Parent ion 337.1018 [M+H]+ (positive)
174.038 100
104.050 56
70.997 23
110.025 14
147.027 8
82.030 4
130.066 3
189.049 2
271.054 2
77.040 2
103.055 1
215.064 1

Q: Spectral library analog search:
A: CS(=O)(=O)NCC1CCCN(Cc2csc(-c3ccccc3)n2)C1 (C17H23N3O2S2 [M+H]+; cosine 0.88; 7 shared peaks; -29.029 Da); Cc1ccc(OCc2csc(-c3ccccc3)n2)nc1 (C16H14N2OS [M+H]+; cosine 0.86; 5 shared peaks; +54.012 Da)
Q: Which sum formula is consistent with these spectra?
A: C19H16N2O2S
Q: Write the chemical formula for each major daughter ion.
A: 174.038 C10H8NS+; 110.025 C5H4NO2+; 104.050 C7H6N+; 82.030 C4H4NO+
Q: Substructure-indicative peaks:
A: 77.040 = phenyl
Q: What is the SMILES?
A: O=C1C2C3C=CC(C3)C2C(=O)N1Cc1csc(-c2ccccc2)n1
Q: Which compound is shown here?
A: (1R,2R,6S,7S)-4-[(2-phenyl-1,3-thiazol-4-yl)methyl]-4-azatricyclo[5.2.1.0,2,6]dec-8-ene-3,5-dione
Q: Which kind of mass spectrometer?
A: Bruker timsTOF Pro 2
Q: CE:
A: 60 eV
